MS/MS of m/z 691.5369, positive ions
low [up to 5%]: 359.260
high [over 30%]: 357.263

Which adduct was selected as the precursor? [2M+Na]+. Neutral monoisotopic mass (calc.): 334.2733. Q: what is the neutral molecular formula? C19H34N4O. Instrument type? Bruker timsTOF Pro 2. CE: 60 eV. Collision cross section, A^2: 275.1.
